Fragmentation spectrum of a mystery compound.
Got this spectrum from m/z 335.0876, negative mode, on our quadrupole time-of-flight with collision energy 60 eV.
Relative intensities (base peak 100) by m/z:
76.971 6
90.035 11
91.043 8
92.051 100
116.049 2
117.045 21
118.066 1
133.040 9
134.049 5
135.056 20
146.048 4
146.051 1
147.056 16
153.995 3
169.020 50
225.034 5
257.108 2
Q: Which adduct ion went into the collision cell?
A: [M-H]-
Q: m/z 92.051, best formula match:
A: C6H6N-
Q: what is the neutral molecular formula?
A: C16H17FN2O3S
Q: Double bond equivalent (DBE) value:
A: 9
Q: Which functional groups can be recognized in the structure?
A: amide; aniline nitrogen; sulfonamide; benzene ring; aryl fluoride
Q: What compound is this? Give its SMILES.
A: O=S(C)(=O)Nc1ccc(C(=O)NCCc2ccccc2F)cc1
